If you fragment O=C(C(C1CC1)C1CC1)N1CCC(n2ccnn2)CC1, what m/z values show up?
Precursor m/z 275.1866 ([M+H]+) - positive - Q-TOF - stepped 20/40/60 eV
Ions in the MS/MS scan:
#mz	Int.
67.055	22
79.055	7
81.071	8
82.066	7
84.082	70
93.070	14
95.086	100
97.040	76
109.102	10
110.061	15
123.056	22
123.081	21
151.088	38
152.108	8
153.114	30
164.108	23
179.093	10
192.139	13
206.154	76
275.187	51
Collision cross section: 161.8
